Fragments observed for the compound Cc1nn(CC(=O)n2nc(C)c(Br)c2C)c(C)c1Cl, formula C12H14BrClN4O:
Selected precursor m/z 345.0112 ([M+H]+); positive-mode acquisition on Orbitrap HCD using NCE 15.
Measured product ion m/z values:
above 30% of base peak: 171.032 [C7H8ClN2O+]
5-30%: 143.037 [C6H8ClN2+]	174.986 [C5H8BrN2+]	345.011 [C12H15BrClN4O+]
